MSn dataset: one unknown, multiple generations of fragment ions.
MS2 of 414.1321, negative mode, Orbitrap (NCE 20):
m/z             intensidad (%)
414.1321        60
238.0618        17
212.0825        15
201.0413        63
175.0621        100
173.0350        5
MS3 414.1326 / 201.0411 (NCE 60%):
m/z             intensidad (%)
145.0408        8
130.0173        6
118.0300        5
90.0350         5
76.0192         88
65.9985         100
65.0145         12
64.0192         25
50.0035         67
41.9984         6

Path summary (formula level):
C21H16N7O3-, minus C12H11N3O gives C9H5N4O2-
Adduct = [M-H]-
Formula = C21H17N7O3
Smiles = Cc1c(C(=O)Nc2cccc(C(=O)Nc3ccncc3)c2)cnn1-c1ccc(=O)[nH]n1
